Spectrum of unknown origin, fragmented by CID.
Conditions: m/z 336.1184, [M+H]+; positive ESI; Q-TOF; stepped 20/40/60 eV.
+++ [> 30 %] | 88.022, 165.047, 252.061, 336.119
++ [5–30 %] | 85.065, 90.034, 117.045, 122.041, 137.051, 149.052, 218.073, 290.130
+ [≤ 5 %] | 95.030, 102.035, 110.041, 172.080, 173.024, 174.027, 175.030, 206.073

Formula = C16H18FN3O2S
Smiles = CC(C)(C)C(=O)N1CSCC1c1nc(-c2ccccc2F)no1
